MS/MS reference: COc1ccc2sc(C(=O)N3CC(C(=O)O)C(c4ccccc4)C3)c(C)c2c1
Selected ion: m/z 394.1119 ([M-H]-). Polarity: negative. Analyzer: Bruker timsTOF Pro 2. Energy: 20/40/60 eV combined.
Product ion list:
ions:
  177.038: 100
  394.112: 84
  162.014: 65
  350.123: 28
  117.071: 20
  161.007: 15
  220.044: 7
Collision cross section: 203.2
